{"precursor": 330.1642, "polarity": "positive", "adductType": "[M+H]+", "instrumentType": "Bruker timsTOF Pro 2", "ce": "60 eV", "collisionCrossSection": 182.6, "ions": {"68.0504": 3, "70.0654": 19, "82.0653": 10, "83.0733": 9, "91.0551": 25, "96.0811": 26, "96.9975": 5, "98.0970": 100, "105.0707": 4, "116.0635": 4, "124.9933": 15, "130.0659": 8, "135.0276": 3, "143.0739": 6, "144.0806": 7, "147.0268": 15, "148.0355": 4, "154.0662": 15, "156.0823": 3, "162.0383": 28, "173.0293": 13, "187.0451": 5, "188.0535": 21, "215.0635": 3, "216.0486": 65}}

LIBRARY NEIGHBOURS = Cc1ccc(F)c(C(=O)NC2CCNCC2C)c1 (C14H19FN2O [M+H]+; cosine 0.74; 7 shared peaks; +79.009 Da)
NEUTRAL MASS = 329.1562
CANDIDATE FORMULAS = C14H26ClF2NO3 (0.0 ppm), C18H23N3OS (+2.2 ppm), C23H20FN (-3.2 ppm), C17H28ClNOS (-3.3 ppm); 39 CHNOPSFCl formulas within 10 ppm
FORMULA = C18H23N3OS
FRAGMENTS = 216.0486 C12H10NOS+, 98.0970 C6H12N+, 96.0811 C6H10N+
GROUPS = amide; tertiary amine; benzene ring; piperidine; thiazole
SMILES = CN1CCC(NC(=O)c2csc(CCc3ccccc3)n2)CC1
